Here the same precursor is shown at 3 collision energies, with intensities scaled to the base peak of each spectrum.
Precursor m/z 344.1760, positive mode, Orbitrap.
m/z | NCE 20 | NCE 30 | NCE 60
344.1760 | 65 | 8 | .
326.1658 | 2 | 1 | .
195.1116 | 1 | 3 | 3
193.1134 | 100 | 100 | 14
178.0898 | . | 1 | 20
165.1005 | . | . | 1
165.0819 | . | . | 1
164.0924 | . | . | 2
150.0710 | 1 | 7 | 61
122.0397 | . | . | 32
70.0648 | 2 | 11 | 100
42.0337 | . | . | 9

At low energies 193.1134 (C11H14FN2+) dominates the spectrum; 70.0648 (C4H8N+) does so at high energies.
What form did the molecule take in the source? [M+H]+. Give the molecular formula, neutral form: C19H22FN3O2. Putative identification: 2-[4-(4-fluorophenyl)-1-piperazinyl]-N-(2-hydroxy-5-methylphenyl)acetamide. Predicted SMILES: Cc1ccc(O)c(NC(=O)CN2CCN(c3ccc(F)cc3)CC2)c1.
